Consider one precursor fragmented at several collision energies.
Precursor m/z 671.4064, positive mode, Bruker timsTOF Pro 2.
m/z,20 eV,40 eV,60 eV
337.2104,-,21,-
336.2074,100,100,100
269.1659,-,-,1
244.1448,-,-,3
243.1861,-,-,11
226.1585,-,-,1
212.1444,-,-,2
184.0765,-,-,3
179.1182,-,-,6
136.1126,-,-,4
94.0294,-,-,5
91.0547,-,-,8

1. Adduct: [2M+H]+
2. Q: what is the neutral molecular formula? C21H25N3O
3. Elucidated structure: O=C(c1cc[nH]c1)N1CC2CCC1C1CN(Cc3ccccc3)CC21
4. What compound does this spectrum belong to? 4-benzyl-8-(1H-pyrrole-3-carbonyl)-4,8-diazatricyclo[5.2.2.0,2,6]undecane
